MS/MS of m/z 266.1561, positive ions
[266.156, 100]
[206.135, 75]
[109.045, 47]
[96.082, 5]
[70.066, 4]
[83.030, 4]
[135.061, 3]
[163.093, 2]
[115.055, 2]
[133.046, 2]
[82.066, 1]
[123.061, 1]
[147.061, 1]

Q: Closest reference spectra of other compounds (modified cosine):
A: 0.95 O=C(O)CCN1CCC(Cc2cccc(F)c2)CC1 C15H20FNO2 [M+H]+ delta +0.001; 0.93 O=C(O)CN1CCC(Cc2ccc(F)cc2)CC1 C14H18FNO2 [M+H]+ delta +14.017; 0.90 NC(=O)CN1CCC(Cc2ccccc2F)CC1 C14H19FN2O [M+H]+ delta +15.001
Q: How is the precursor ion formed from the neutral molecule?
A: [M+H]+
Q: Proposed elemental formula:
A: C15H20FNO2
Q: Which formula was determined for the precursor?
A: C15H21FNO2+
Q: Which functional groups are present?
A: carboxylic acid; tertiary amine; benzene ring; piperidine; aryl fluoride
Q: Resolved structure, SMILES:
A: O=C(O)CCN1CCC(Cc2ccc(F)cc2)CC1
Q: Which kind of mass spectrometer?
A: Bruker timsTOF Pro 2
Q: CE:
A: stepped 20/40/60 eV
Q: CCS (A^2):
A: 165.1
